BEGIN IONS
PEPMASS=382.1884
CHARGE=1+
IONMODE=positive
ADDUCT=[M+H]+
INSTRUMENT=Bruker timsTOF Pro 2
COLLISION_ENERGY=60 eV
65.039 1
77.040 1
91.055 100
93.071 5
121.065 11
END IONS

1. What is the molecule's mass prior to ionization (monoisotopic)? 381.1801
2. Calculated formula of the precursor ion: C20H24N5O3+
3. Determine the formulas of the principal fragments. 121.065 C8H9O+; 93.071 C7H9+; 91.055 C7H7+
4. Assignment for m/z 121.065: C8H9O+
5. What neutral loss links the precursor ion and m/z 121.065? C12H15N5O2
6. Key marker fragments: 91.055 = benzyl/tropylium
7. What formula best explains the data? C20H23N5O3
8. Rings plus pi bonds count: 12
9. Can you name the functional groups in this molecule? amide, methoxy, benzene ring, pyridine
10. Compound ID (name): N-[(2-methoxyphenyl)methyl]-3-methyl-N-[(oxolan-2-yl)methyl]-3H-[1,2,3]triazolo[4,5-b]pyridine-7-carboxamide
11. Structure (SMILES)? COc1ccccc1CN(CC1CCCO1)C(=O)c1ccnc2c1nnn2C
